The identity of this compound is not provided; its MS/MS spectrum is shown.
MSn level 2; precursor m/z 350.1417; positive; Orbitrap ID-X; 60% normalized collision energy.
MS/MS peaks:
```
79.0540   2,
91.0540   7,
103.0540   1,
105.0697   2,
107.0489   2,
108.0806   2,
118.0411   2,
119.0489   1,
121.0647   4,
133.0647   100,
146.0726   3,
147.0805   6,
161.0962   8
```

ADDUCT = [M+H]+
FORMULA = C18H23NO4S
SMILES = COc1ccc(C2(C(=O)N3CC4CCS(=O)(=O)C4C3)CCC2)cc1
